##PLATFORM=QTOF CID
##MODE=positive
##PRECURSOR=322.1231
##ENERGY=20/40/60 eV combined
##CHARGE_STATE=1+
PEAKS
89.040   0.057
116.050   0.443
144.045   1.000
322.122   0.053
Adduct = [M+H]+
Neutral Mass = 321.1147
Fragments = 144.045 C9H6NO+; 116.050 C8H6N+
Formula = C15H19N3O3S
Groups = amide; sulfonamide; benzene ring; indole; piperazine
Smiles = CC1CN(C(=O)c2ccc3[nH]ccc3c2)CCN1S(C)(=O)=O
